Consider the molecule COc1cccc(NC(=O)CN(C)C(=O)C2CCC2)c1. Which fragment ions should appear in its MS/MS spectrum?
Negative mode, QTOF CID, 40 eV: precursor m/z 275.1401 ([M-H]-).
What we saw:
       m/z     I(rel)
---------------------
   96.0453        2.2
  107.0390       57.0
  109.0168        6.0
  122.0614       85.6
  134.0251      100.0
  193.0986       51.2
Ion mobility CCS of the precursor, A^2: 170.8
